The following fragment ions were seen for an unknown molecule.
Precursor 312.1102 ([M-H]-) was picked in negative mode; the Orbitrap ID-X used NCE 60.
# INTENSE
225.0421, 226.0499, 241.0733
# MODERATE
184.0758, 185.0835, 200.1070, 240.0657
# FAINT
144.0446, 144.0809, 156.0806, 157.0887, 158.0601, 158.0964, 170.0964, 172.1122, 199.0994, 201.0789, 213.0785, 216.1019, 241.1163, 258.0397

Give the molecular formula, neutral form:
C15H15N5O3
What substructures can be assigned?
ketone, phenol, benzene ring, pyridine
Molecular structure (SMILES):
CC(C)c1ccc2c(c1)c(O)c(C(=O)c1nn[nH]n1)c(=O)n2C
